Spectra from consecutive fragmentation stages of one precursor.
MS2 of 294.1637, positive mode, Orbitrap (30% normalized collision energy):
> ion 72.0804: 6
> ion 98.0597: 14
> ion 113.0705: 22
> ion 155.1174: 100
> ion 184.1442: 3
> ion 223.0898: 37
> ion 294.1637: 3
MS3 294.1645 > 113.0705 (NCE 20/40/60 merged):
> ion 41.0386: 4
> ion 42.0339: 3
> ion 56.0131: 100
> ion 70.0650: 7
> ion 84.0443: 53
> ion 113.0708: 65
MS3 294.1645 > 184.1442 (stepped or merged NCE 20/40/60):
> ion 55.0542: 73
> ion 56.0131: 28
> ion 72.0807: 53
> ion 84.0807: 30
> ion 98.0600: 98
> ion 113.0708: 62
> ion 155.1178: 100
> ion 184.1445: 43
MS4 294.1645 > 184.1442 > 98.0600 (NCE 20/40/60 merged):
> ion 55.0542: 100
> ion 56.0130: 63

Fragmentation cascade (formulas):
C15H24N3OS+ -(C10H15NS)-> C5H9N2O+
C15H24N3OS+ -(C6H6S)-> C9H18N3O+ -(C4H10N2)-> C5H8NO+
Adduct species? [M+H]+. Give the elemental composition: C15H23N3OS. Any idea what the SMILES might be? CC(CNC(=O)N1CCCC1)N1CCc2sccc2C1.
